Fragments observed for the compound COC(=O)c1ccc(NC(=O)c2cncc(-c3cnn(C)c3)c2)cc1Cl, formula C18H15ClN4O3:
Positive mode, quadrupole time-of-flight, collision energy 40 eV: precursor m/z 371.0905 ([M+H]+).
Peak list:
131.0608[5%]
154.9905[10%]
158.0720[87%]
160.0873[5%]
186.0671[100%]
339.0634[7%]
371.0891[4%]
Collision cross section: 187.3
